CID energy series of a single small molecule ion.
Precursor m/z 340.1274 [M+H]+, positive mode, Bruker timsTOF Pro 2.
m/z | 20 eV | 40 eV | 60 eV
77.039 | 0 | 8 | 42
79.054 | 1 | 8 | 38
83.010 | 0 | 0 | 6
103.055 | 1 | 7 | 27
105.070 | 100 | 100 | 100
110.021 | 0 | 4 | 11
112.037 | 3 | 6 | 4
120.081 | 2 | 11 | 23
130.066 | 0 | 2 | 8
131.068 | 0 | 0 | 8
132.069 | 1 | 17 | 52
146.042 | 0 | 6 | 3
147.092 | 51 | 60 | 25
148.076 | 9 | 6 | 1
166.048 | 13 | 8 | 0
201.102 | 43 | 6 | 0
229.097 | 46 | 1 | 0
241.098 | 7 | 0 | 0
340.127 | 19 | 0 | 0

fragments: 229.097 C13H13N2O2+, 201.102 C12H13N2O+, 166.048 C6H7F3NO+, 147.092 C9H11N2+, 110.021 C3H3F3N+, 105.070 C8H9+, 103.055 C8H7+, 79.054 C6H7+
formula: C16H16F3N3O2
smiles: Cc1ccc(Cc2noc(C3CC(=O)N(CC(F)(F)F)C3)n2)cc1
